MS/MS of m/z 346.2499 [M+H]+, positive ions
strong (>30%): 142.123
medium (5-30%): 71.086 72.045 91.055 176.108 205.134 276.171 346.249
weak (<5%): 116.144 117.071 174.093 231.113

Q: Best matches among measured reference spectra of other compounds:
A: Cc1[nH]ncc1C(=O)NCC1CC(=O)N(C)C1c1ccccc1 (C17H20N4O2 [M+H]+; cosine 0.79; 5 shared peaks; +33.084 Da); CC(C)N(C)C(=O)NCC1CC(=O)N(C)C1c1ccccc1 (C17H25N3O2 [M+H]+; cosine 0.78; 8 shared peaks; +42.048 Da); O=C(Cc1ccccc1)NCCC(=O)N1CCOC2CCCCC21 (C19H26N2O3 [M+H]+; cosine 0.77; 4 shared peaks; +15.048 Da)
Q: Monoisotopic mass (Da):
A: 345.2416
Q: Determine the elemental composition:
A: C20H31N3O2
Q: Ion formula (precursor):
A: C20H32N3O2+
Q: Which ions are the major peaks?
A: 276.171 C15H22N3O2+; 205.134 C12H17N2O+; 176.108 C11H14NO+; 174.093 C11H12NO+; 142.123 C8H16NO+; 91.055 C7H7+; 72.045 C3H6NO+; 71.086 C5H11+
Q: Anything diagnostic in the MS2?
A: 91.055 = benzyl/tropylium
Q: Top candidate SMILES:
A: CCC(CC)N(CC)C(=O)NCC1CC(=O)N(C)C1c1ccccc1
Q: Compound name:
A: 3-ethyl-1-{[(2R,3S)-1-methyl-5-oxo-2-phenylpyrrolidin-3-yl]methyl}-3-(pentan-3-yl)urea
Q: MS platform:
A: Bruker timsTOF Pro 2
Q: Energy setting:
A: stepped 20/40/60 eV
Q: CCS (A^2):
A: 186.7
